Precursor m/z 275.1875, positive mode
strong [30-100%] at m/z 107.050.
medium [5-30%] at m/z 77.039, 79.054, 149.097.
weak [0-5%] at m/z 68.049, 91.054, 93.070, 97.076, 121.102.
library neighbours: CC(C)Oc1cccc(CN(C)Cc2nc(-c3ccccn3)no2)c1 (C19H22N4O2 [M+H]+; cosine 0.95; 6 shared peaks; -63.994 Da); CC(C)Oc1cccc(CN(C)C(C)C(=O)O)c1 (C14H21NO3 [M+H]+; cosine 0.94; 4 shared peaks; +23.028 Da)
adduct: [M+H]+
formula: C15H22N4O
fragments: 149.097 C10H13O+; 107.050 C7H7O+; 77.039 C6H5+
smiles: CC(C)Oc1cccc(CN(C)Cc2cn(C)nn2)c1
instrument: Bruker timsTOF Pro 2
collision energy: 40 eV
ccs: 171.2
